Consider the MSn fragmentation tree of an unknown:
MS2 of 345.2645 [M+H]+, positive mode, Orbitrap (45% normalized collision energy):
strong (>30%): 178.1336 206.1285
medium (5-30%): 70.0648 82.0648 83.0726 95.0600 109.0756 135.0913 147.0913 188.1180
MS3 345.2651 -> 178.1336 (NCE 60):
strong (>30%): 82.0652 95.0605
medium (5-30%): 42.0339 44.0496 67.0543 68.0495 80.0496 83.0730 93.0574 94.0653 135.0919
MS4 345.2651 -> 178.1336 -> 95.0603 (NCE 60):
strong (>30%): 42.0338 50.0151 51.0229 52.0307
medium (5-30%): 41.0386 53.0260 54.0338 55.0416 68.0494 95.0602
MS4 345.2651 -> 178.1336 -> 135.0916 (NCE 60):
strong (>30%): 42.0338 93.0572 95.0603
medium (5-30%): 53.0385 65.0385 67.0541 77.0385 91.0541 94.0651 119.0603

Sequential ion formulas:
C20H33N4O+ -(C10H17NO)-> C10H16N3+ -(C5H9N)-> C5H7N2+
C20H33N4O+ -(C10H17NO)-> C10H16N3+ -(C2H5N)-> C8H11N2+
Q: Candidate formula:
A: C20H32N4O
Q: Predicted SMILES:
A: CN1CCC(C(=O)NCC2CCC3(CC2)CC3)C(c2ccnn2C)C1
